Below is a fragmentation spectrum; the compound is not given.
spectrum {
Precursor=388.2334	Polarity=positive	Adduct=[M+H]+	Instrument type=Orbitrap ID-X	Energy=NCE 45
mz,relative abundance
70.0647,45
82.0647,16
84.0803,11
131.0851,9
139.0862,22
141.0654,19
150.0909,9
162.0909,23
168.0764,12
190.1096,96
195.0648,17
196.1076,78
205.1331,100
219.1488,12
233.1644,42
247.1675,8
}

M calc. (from [M+H]+): 388.2334 - 1.0073 = 387.2261 Da
The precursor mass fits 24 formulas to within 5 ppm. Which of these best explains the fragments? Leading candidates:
C15H30ClN9O -0.2 ppm, 93%
C14H30N9O2P +0.3 ppm, 97%
C20H32ClF2N3 +2.2 ppm, 70%
C20H29N5O3 -2.4 ppm, 97%
C18H28F3N5O +3.9 ppm, 76%
Candidate C20H29N5O3 preferred (-2.4 ppm, RDBE 9); candidates such as C14H30N9O2P achieve the same coverage only with more heteroatom kinds.
Main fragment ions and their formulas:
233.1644 C14H21N2O+, loss of C6H9N3O2
205.1331 C12H17N2O+, loss of C8H13N3O2
196.1076 C9H14N3O2+, loss of C11H16N2O
162.0909 C10H12NO+, loss of C10H18N4O2
141.0654 C6H9N2O2+, loss of C14H21N3O
82.0647 C5H8N+, loss of C15H22N4O3
70.0647 C4H8N+, loss of C16H22N4O3
Bond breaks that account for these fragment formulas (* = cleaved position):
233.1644 *CCCN1CCN(c2ccccc2OC)CC1
205.1331 *CN1CCN(c2ccccc2OC)CC1
196.1076 *CCCNc1cc(=O)n(C)c(=O)n1C
141.0654 *c1cc(=O)n(C)c(=O)n1C
The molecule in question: urapidil (C20H29N5O3), SMILES COc1ccccc1N1CCN(CCCNc2cc(=O)n(C)c(=O)n2C)CC1.
